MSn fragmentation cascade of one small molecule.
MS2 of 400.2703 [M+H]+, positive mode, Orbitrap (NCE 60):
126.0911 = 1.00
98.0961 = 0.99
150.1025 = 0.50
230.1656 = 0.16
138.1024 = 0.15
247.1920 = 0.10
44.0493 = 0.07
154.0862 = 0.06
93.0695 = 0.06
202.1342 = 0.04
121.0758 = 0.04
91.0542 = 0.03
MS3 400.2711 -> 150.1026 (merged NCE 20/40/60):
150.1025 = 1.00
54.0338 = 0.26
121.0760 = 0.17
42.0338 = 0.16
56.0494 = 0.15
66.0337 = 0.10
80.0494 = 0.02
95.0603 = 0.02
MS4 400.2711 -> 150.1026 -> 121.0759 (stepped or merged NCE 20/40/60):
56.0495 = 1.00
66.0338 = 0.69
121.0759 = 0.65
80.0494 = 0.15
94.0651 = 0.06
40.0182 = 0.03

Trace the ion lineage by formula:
C22H34N5O2+ -(C14H22N2O2)-> C8H12N3+ -(CH3N)-> C7H9N2+
Predicted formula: C22H33N5O2
Enter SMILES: C1CCC2(NC(=O)CN3CCCCCC3=O)CCN(c3cc(C)nc(CC)n3)C12
Putative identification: N-[1-(2-ethyl-6-methylpyrimidin-4-yl)-octahydrocyclopenta[b]pyrrol-3a-yl]-2-(2-oxoazepan-1-yl)acetamide
